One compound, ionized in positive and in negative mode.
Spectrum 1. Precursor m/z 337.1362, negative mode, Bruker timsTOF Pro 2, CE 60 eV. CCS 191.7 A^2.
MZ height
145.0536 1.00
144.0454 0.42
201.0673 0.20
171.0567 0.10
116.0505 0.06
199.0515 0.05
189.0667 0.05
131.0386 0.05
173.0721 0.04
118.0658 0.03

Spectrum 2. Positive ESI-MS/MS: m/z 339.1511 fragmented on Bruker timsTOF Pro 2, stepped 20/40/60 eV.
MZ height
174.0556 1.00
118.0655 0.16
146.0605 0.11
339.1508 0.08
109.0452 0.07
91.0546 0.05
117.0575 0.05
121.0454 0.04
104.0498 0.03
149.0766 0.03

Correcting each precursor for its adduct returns 338.1435 from 337.1362 as [M-H]-; 338.1438 from 339.1511 as [M+H]+.
formula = C20H19FN2O2
fragments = from the [M-H]- precursor, 201.0673 C11H9N2O2-; 171.0567 C10H7N2O-; 145.0536 C9H7NO-; 144.0454 C9H6NO-; 116.0505 C8H6N-
name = N-{[1-(4-fluorophenyl)cyclopropyl]methyl}-2-oxo-1,2,3,4-tetrahydroquinoline-6-carboxamide
smiles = Fc1ccc(C2(CNC(=O)c3ccc4c(c3)CCC(=O)N4)CC2)cc1
